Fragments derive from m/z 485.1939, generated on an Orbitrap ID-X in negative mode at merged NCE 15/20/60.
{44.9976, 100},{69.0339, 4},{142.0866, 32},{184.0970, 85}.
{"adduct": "[M+HCOO]-", "candidate_formulas": "C21H29FN2O7 (-0.4 ppm), C17H25F5N6O2 (-0.5 ppm), C22H28ClF3N4 (+0.5 ppm), C24H28N2O6 (+2.2 ppm), C20H27F3N6S (-3.0 ppm); 84 CHNOPSFCl formulas within 5 ppm", "formula": "C24H28N2O6", "smiles": "COCCCNC(=O)C1CCC(=O)N(c2ccc3c(c2)OCO3)C1c1ccc(OC)cc1", "name": "1-(2H-1,3-BENZODIOXOL-5-YL)-2-(4-METHOXYPHENYL)-N-(3-METHOXYPROPYL)-6-OXOPIPERIDINE-3-CARBOXAMIDE"}
